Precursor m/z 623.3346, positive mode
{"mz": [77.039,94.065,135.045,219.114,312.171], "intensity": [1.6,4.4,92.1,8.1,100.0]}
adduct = [2M+H]+
neutral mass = 311.1634
formula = C18H21N3O2
fragments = 312.171 C18H22N3O2+; 219.114 C12H15N2O2+; 135.045 C8H7O2+; 94.065 C6H8N+
smiles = COc1ccccc1C(=O)N1CCN(Cc2cccnc2)CC1
instrument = Bruker timsTOF Pro 2
collision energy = 20/40/60 eV combined
ccs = 255.7
